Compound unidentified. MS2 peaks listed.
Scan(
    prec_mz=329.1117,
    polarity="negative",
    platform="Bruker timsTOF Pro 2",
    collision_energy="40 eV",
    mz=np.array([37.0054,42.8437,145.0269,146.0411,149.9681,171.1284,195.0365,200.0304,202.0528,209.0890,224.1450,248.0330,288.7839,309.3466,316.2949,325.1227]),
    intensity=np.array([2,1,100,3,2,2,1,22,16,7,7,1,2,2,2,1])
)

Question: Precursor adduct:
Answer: [M-H]-
Question: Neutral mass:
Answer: 330.1191
Question: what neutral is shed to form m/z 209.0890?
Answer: C4H5FO3
Question: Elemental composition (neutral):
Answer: C15H17F3N2O3
Question: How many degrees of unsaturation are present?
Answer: 7
Question: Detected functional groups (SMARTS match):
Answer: carboxylic acid; amide; tertiary amine; benzene ring; piperazine; trifluoromethyl
Question: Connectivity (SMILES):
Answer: O=C(O)CCN1CCN(C(=O)c2ccc(C(F)(F)F)cc2)CC1
